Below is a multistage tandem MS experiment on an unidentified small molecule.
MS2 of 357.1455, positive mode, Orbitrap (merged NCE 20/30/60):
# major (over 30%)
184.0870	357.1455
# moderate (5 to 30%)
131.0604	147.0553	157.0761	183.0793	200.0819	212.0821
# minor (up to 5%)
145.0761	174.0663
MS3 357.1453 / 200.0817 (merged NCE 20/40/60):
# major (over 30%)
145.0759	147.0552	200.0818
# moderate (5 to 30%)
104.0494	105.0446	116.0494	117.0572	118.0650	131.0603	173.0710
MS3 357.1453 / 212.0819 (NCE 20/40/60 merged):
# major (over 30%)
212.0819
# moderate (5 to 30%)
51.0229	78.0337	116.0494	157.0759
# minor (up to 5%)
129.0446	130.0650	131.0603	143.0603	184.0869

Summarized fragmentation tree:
C20H17N6O+, minus C9H7N3 gives C11H10N3O+
C20H17N6O+, minus C8H7N3 gives C12H10N3O+
Q: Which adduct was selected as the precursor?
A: [M+H]+
Q: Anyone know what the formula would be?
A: C20H16N6O
Q: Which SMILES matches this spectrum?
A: O=c1ccc(-c2ccncc2)nn1C1CN(c2cnc3ccccc3n2)C1
